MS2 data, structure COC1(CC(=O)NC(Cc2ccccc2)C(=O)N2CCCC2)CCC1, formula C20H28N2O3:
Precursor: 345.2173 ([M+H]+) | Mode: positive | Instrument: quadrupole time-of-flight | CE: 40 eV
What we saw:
72.081 11 C4H10N+
85.065 19 C5H9O+
91.055 5 C7H7+
95.050 5 C6H7O+
98.060 4 C5H8NO+
103.055 3 C8H7+
120.081 100 C8H10N+
127.076 5 C7H11O2+
146.061 6 C9H8NO+
172.113 2 C12H14N+
214.123 9 C14H16NO+
